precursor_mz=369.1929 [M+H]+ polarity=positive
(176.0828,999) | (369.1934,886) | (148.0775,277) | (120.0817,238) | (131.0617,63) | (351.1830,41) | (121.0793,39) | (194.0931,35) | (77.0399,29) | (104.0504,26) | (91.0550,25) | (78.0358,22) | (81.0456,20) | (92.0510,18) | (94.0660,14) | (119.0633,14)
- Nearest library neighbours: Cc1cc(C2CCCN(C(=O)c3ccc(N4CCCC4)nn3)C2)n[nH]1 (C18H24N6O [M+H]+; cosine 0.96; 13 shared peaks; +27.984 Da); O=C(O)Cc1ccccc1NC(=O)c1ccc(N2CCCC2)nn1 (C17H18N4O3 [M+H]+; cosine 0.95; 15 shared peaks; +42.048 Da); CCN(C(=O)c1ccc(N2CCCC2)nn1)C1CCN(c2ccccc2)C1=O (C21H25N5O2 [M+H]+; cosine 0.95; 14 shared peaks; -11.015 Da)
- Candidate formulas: C20H24N4O3 (+2.1 ppm), C12H28N6O5S (+3.9 ppm), C16H20N10O (+9.4 ppm); 59 CHNOPSFCl formulas within 10 ppm
- Which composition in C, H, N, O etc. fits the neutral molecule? C20H24N4O3
- formula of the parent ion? C20H25N4O3+
- Which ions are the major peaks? 176.0828 C9H10N3O+, 148.0775 C9H10NO+, 120.0817 C8H10N+
- Which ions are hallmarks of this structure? 77.0399 = phenyl
- SMILES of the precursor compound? O=C(Nc1cccc(OCC2CCCO2)c1)c1ccc(N2CCCC2)nn1
- MS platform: Bruker timsTOF Pro 2
- CE: stepped 20/40/60 eV
- CCS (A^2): 204.7
